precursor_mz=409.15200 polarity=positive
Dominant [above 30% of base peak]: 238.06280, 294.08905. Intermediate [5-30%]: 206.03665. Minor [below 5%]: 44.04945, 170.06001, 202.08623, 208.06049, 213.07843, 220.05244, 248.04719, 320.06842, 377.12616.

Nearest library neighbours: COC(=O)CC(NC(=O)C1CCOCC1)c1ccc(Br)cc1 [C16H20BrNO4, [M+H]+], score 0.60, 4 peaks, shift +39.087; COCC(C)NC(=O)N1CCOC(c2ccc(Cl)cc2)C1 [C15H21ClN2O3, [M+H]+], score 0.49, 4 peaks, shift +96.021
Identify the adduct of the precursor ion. [M+H]+
From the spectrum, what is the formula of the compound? C20H25ClN2O5
Which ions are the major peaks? 294.08905 C15H17ClNO3+, 238.06280 C12H13ClNO2+, 206.03665 C11H9ClNO+
In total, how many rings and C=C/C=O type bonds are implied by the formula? 9
Which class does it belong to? Pyridines and derivatives / Hydropyridines
Structure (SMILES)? CCOC(=O)C1=C(COCCN)NC(C)=C(C(=O)OC)C1c1ccccc1Cl
Compound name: Levamlodipine
MS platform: Orbitrap ID-X
Which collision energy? NCE 20%
